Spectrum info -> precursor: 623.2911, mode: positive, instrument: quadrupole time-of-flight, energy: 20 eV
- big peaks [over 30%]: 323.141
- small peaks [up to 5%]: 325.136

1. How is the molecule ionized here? [2M+Na]+
2. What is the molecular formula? C14H24N2O3S
3. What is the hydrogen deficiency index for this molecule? 4
